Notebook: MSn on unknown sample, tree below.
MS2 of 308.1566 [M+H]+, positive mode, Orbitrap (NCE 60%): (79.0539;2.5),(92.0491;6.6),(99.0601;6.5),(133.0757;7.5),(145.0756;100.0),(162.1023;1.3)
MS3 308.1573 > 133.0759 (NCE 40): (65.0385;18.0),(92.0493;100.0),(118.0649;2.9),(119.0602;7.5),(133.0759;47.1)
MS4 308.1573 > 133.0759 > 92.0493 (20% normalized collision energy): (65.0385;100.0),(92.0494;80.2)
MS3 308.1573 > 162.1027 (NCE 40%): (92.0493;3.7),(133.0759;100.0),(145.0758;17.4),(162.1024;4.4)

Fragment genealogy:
C16H20F2N3O+ -(C8H11F2NO)-> C8H9N2+ -(C2H3N)-> C6H6N+
C16H20F2N3O+ -(C7H8F2O)-> C9H12N3+
1. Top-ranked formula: C16H19F2N3O
2. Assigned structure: C(Cc1nc2ccccc2[nH]1)NC(=O)C1CCCC(F)(F)C1
